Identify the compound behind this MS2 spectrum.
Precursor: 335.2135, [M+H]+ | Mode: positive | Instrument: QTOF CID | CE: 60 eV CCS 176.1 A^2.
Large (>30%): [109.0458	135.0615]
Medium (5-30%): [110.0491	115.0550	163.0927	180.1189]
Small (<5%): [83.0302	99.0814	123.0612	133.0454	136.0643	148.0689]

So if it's [M+H]+, the molecule itself is 335.2135 - 1.0073 = 334.2062 Da.
For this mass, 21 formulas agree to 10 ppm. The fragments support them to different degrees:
C19H27FN2O2 +1.7 ppm, 100%
C12H24F2N8O +6.3 ppm, 66%
C14H25F3N6 -9.1 ppm, 62%
C15H23FN8 +9.7 ppm, 94%
m/z 99.0814 unexplained by C15H23FN8; explained by C19H27FN2O2 as C6H11O+.
Fragments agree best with C19H27FN2O2, which has 7 rings plus double bonds and a +1.7 ppm error.
Candidate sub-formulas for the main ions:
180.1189 C11H15FN+, loss of C8H13NO2
163.0927 C11H12F+, loss of C8H16N2O2
135.0615 C9H8F+, loss of C10H20N2O2
123.0612 C8H8F+, loss of C11H20N2O2
109.0458 C7H6F+, loss of C12H22N2O2; fluorobenzyl
Fragment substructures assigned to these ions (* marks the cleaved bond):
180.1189 *N1CCCC1Cc1ccc(F)cc1
163.0927 *CCCC(*)Cc1ccc(F)cc1
135.0615 *CC(*)Cc1ccc(F)cc1
123.0612 *C(*)Cc1ccc(F)cc1
The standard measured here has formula C19H27FN2O2 and structure CC(C)(C)CC(=O)NCC(=O)N1CCCC1Cc1ccc(F)cc1.
